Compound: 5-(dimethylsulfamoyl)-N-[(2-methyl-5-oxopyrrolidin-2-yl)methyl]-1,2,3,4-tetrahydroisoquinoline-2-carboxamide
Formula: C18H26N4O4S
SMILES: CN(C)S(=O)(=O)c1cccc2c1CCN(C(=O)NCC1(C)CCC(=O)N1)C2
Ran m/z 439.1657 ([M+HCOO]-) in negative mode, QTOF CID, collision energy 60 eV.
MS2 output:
96.044 (278) C5H6NO-
108.012 (353) C2H6NO2S-
108.045 (390) C6H6NO-
125.072 (242) C6H9N2O-
127.087 (1000) C6H11N2O-
130.066 (165) C9H8N-
132.082 (454) C9H10N-
168.024 (421)
176.017 (200) C9H6NOS-
177.025 (175)
178.032 (338) C9H8NOS-
180.013 (547) C8H6NO2S-
194.028 (972) C9H8NO2S-
195.034 (806)
196.044 (934) C9H10NO2S-
239.085 (303) C11H15N2O2S-
CCS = 195.4
